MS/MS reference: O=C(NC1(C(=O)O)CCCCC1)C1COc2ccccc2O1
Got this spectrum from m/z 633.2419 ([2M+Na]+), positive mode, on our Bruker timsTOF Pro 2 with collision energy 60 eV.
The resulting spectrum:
TALL (30-100%): 120.0788 [C6H11NNa+],203.0313 [C9H8NaO4+],328.1160 [C16H19NNaO5+] | MEDIUM (5-30%): 202.0503 [C11H8NO3+]
